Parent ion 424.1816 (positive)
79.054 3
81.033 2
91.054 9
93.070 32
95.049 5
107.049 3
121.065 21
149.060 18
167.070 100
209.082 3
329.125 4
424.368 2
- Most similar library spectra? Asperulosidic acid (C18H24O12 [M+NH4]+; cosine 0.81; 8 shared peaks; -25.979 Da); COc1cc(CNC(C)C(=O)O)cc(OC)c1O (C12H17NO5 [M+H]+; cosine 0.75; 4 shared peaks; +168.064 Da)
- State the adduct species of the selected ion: [M+NH4]+
- Molecular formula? C17H26O11
- Natural-product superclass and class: Terpenoids > Monoterpenoids > Iridoids monoterpenoids
- Inferred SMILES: CC(=O)OC1(C)CC(O)C2(O)C=COC(OC3OC(CO)C(O)C(O)C3O)C12
- Molecule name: 8-O-Acetylharpagide
- Instrument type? Orbitrap ID-X
- Energy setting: stepped or merged NCE 15/20/60
